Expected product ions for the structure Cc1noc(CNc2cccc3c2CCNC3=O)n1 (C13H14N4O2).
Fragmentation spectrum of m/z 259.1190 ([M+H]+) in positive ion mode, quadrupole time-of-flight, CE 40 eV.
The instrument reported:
- mz 160.0636 relInt 1.00
- mz 132.0811 relInt 0.36
- mz 117.0577 relInt 0.21
- mz 175.0870 relInt 0.13
- mz 130.0657 relInt 0.11
- mz 157.0763 relInt 0.09
- mz 132.0684 relInt 0.09
- mz 115.0544 relInt 0.06
- mz 144.0448 relInt 0.06
- mz 105.0702 relInt 0.04
- mz 142.0529 relInt 0.04
- mz 158.0606 relInt 0.04
- mz 116.0493 relInt 0.03
- mz 103.0542 relInt 0.02
- mz 133.0528 relInt 0.02
- mz 91.0540 relInt 0.02
- mz 106.0667 relInt 0.02
- mz 131.0602 relInt 0.02
CCS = 161.7
